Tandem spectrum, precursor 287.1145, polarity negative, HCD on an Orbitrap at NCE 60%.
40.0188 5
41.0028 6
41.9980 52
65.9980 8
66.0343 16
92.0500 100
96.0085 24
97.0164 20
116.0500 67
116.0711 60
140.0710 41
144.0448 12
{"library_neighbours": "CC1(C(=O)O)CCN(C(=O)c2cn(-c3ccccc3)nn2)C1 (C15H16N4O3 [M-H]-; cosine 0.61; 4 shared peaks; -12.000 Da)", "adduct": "[M-H]-", "neutral_mass": "288.1222", "formula": "C14H16N4O3", "precursor_ion": "C14H15N4O3-", "fragments": "116.0711 C5H10NO2-; 41.9980 CNO-; 41.0028 C2HO-", "groups": "carboxylic acid, amide, benzene ring", "smiles": "C(C)(C)C(NC(=O)c1cn(-c2ccccc2)nn1)C(=O)O"}
